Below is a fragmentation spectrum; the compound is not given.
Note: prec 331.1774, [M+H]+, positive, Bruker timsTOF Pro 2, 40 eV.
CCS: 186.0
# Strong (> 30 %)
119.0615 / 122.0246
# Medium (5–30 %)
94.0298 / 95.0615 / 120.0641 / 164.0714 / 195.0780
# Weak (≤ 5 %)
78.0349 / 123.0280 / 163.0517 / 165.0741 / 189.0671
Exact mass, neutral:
330.1692
Precursor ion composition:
C17H23N4O3+
Can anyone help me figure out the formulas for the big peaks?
195.0780 C9H11N2O3+, 164.0714 C9H10NO2+, 122.0246 C6H4NO2+, 119.0615 C7H7N2+, 94.0298 C5H4NO+
Annotation, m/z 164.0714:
C9H10NO2+
The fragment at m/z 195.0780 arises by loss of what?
C8H12N2
Which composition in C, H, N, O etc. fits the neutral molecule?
C17H22N4O3
rdbe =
9
Which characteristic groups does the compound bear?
amide; methoxy; pyridine; pyrrolidine; imidazole
2D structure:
COC1CC(c2ncc[nH]2)N(C(=O)c2ccnc(OC(C)C)c2)C1
